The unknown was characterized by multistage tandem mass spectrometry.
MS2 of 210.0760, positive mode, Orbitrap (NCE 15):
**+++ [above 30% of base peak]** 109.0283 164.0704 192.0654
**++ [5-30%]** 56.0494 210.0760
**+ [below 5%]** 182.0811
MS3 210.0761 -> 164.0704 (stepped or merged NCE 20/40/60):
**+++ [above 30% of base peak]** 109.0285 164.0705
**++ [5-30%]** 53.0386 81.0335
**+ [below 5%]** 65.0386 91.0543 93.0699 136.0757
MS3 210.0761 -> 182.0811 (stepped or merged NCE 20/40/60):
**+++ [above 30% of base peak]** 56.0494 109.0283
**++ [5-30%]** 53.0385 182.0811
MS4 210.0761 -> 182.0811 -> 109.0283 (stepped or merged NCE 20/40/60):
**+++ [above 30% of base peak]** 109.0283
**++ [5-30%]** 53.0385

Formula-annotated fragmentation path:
C10H12NO4+ -(CH2O2)-> C9H10NO2+
C10H12NO4+ -(CO)-> C9H12NO3+ -(C3H7NO)-> C6H5O2+
Question: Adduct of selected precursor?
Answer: [M+H]+
Question: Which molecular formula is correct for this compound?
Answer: C10H11NO4
Question: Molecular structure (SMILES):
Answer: Cc1ccoc1C(=O)NC1(C(=O)O)CC1
